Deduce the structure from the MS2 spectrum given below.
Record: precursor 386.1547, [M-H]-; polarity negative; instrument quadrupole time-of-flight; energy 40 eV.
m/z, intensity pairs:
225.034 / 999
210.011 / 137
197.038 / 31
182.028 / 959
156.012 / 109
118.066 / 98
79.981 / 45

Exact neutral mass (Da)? 387.1617. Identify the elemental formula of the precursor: C20H24N3O3S-. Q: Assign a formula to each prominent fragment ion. 225.034 C9H9N2O3S-; 182.028 C8H8NO2S-; 156.012 C6H6NO2S-; 118.066 C8H8N-; 79.981 H2NO2S-. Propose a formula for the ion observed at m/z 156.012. C6H6NO2S-. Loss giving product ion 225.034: C11H15N. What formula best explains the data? C20H25N3O3S. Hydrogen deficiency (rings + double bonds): 10. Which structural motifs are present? sulfonamide, urea, benzene ring, piperidine. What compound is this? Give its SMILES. CC(NC(=O)N1CCC(c2ccccc2)CC1)c1cccc(S(N)(=O)=O)c1.
